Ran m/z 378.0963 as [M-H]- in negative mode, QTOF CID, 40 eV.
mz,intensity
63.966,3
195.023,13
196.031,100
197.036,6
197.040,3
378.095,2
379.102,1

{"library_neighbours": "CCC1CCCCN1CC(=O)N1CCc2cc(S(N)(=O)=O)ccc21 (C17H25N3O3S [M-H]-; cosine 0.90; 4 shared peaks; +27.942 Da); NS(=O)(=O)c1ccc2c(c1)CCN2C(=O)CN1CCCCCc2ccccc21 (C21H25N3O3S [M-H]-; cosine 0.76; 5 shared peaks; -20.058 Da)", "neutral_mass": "379.1024", "formula": "C17H21N3O3S2", "groups": "amide; tertiary amine; sulfonamide; benzene ring; thiophene", "name": "1-(2-{methyl[1-(thiophen-2-yl)ethyl]amino}acetyl)-2,3-dihydro-1H-indole-5-sulfonamide", "smiles": "CC(c1cccs1)N(C)CC(=O)N1CCc2cc(S(N)(=O)=O)ccc21"}
